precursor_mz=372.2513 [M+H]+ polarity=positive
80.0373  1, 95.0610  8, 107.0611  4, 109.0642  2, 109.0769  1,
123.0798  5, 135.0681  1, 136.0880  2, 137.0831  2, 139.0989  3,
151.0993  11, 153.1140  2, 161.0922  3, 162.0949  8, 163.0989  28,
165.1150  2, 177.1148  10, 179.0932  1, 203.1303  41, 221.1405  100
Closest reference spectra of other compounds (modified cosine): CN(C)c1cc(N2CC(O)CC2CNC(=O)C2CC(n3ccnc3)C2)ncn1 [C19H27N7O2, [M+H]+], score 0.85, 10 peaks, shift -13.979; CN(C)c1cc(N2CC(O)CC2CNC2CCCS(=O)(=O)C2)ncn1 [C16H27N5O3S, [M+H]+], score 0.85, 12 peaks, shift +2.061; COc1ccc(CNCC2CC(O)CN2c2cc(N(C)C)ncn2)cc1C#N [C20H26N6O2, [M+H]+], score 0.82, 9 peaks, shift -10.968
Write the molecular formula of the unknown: C19H29N7O
Which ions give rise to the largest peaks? 221.1405 C11H17N4O+, 203.1303 C11H15N4+, 177.1148 C9H13N4+, 163.0989 C8H11N4+, 151.0993 C7H11N4+, 107.0611 C6H7N2+, 95.0610 C5H7N2+
What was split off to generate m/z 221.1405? C8H13N3
Give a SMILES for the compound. CN(C)c1cc(N2CC(O)CC2CNCc2cc(C3CCC3)[nH]n2)ncn1
Instrument: Bruker timsTOF Pro 2
CE: 60 eV
CCS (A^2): 198.3
